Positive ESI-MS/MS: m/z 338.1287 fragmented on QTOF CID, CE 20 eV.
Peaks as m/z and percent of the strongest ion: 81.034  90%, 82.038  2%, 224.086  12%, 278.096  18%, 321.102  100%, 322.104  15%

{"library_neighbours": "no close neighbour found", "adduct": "[M+H]+", "formula": "C14H19N5O3S", "rdbe": "8", "groups": "amide, imide, urea, thioether, furan", "smiles": "CC(C)c1nnc(SCCC(=O)NC(N)=O)n1Cc1ccco1"}
